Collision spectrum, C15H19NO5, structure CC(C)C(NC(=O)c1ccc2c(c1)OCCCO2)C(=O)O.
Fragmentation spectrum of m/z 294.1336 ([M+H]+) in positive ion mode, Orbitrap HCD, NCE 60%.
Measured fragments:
mz 65.0382 intens 14 "C5H5+"
mz 91.0538 intens 11 "C7H7+"
mz 93.0694 intens 31 "C7H9+"
mz 95.0487 intens 10 "C6H7O+"
mz 103.0538 intens 8 "C8H7+"
mz 107.0123 intens 22 "C6H3O2+"
mz 121.0280 intens 8 "C7H5O2+"
mz 121.0644 intens 12 "C8H9O+"
mz 137.0229 intens 38 "C7H5O3+"
mz 139.0386 intens 11
mz 149.0229 intens 71 "C8H5O3+"
mz 177.0543 intens 100 "C10H9O3+"
